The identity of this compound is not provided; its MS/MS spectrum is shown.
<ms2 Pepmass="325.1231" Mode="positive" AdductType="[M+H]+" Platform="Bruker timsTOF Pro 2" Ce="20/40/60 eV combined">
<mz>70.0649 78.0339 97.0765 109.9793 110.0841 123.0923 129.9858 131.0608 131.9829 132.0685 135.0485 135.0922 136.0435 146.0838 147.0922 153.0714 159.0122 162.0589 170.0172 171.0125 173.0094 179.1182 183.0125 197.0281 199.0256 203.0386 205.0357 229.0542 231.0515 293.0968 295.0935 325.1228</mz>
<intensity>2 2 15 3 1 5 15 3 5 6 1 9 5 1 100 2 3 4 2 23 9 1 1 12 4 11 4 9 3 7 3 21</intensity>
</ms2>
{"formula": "C15H18ClFN4O", "smiles": "COC1CC(c2nc(C)c(C)[nH]2)N(c2ncc(Cl)cc2F)C1", "name": "5-chloro-2-[(2S,4R)-2-(4,5-dimethyl-1H-imidazol-2-yl)-4-methoxypyrrolidin-1-yl]-3-fluoropyridine"}
